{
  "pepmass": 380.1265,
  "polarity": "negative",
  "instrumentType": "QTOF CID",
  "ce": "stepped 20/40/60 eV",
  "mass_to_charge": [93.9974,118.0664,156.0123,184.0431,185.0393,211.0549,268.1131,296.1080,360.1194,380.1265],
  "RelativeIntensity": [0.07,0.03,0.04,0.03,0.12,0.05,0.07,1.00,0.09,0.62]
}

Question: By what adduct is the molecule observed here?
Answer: [M-H]-
Question: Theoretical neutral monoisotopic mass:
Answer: 381.1334
Question: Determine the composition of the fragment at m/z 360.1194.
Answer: C15H20F2N3O3S-
Question: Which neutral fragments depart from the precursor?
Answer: FH (hydrogen fluoride) to 360.1194
Question: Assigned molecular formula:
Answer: C15H22F3N3O3S
Question: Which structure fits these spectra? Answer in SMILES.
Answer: c1cccc(N2CCN(CC(O)CC(F)(F)F)CC2)c1S(=O)(=O)NC
